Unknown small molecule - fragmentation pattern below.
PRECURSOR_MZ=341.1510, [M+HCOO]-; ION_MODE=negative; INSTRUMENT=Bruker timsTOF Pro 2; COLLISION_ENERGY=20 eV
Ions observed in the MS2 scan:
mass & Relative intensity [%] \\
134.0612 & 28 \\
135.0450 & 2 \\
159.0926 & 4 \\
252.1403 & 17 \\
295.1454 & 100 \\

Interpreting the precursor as [M+HCOO]- gives M = 341.1510 - 44.9982, i.e. 296.1528 Da.
Mass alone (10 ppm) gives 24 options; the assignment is C18H20N2O2, error +1.1 ppm, RDBE 10.
Major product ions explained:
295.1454 C18H19N2O2-, loss of formic acid from the adduct (CH2O2)
252.1403 C17H18NO-, loss of C2H3NO3
159.0926 C10H11N2-, loss of C9H10O4
134.0612 C8H8NO-, loss of C11H13NO3
Each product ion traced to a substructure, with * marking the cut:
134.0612 *NC1COc2ccccc21
Solution: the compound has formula C18H20N2O2 and SMILES CCc1ccccc1CNC(=O)NC1COc2ccccc21.
